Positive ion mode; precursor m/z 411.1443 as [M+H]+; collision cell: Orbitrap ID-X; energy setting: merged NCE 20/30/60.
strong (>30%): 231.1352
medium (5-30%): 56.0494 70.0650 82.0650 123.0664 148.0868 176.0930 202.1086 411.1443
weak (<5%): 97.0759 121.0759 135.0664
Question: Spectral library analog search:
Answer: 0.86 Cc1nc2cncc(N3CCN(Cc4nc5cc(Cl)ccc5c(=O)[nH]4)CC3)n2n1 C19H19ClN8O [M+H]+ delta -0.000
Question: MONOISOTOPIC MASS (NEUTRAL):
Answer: 410.1370
Question: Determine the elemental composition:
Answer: C19H19ClN8O
Question: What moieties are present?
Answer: tertiary amine; benzene ring; piperazine; pyrimidine; aryl chloride
Question: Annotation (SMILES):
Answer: O=c1[nH]c(CN2CCN(c3cncc4nc(C)nn34)CC2)nc2ccc(Cl)cc12
